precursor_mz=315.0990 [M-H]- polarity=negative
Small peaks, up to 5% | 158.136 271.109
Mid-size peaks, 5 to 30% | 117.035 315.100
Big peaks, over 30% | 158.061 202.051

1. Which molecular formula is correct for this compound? C16H16N2O5
2. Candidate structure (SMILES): n1c(-c2ccccc2)oc(C(=O)N2CCOCC2C(=O)O)c1C
3. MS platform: Bruker timsTOF Pro 2
4. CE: 20 eV
5. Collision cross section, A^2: 176.2
